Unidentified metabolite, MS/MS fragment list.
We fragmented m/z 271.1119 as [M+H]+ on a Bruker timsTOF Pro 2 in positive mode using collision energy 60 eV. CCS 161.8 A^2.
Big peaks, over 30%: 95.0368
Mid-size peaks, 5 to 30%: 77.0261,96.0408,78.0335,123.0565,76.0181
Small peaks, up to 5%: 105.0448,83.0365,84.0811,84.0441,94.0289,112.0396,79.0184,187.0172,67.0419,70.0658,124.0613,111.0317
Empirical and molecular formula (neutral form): C12H18N2O3S
Which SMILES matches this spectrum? c1(OCC)ccc(S(=O)(=O)N(C)CC(=C)C)cn1
